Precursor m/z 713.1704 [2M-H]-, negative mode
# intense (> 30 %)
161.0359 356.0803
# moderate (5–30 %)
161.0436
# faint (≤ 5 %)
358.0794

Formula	C18H16ClN3O3
Precursor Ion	C36H31Cl2N6O6-
Fragments	356.0803 C18H15ClN3O3-; 161.0359 C8H5N2O2-
Groups	amide, benzene ring, aryl chloride
Smiles	O=C(CCn1[nH]c(=O)c2ccccc2c1=O)NCc1cccc(Cl)c1
Instrument	Bruker timsTOF Pro 2
Collision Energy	20/40/60 eV combined
Ccs	251.3
